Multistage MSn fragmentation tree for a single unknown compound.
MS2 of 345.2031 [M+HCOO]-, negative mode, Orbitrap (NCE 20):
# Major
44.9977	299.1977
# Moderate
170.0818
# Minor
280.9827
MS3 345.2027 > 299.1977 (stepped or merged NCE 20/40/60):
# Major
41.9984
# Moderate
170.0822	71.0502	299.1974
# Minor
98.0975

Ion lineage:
C16H29N2O6- -(CH2O2)-> C15H27N2O4-
Formula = C15H28N2O4
Smiles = CC(C)C1CN(C(=O)NCCC2(O)CCOCC2)CCO1
